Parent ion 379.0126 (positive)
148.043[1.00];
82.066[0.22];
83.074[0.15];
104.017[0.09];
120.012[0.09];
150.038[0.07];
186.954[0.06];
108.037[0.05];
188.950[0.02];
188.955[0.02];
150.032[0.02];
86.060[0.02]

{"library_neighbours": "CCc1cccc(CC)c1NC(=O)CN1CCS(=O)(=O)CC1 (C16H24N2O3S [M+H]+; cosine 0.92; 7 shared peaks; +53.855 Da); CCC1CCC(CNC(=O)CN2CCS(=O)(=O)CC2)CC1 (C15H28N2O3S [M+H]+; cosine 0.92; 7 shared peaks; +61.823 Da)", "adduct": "[M+H]+", "formula": "C13H16BrFN2O3S", "fragments": "148.043 C5H10NO2S+; 120.012 C3H6NO2S+; 108.037 C7H5F+; 104.017 C3H6NOS+; 83.074 C5H9N+; 82.066 C5H8N+", "smiles": "O=C(CN1CCS(=O)(=O)CC1)NCc1cc(Br)ccc1F", "instrument": "Bruker timsTOF Pro 2", "collision_energy": "60 eV", "ccs": "184.9"}
